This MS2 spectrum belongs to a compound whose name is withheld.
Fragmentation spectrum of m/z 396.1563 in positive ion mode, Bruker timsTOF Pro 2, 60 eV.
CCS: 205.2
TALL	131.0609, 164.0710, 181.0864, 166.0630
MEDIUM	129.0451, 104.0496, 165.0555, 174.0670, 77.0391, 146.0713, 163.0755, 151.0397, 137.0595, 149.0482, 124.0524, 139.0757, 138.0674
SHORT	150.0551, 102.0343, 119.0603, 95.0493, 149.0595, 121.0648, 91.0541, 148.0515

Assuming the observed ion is [M+H]+, M is 396.1563 - 1.0073 = 395.1490 Da.
126 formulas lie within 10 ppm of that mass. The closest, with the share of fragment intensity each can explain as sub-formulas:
C14H21N9O3S +0.5 ppm, 100%
C18H22FN3O6 -0.6 ppm, 100%
C21H21N3O5 +2.3 ppm, 100%
C19H23F2N3O2S +2.8 ppm, 100%
Equal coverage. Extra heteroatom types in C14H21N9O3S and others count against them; C21H21N3O5 stands (+2.3 ppm, RDBE 13).
Observed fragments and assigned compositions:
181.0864 C10H13O3+, loss of C11H9N3O2
174.0670 C9H8N3O+, loss of C12H14O4
164.0710 C9H10NO2+, loss of C12H12N2O3
131.0609 C8H7N2+, loss of C13H15NO5
129.0451 C8H5N2+, loss of C13H17NO5
Substructures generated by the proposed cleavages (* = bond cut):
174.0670 *NC(=O)c1cnc2ccccc2n1
164.0710 *NC(*)c1ccc(OC)c(OC)c1
131.0609 *c1cnc2ccccc2n1
129.0451 *c1cnc2ccccc2n1
Structure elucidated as COC(=O)CC(NC(=O)c1cnc2ccccc2n1)c1ccc(OC)c(OC)c1; its formula is C21H21N3O5.
This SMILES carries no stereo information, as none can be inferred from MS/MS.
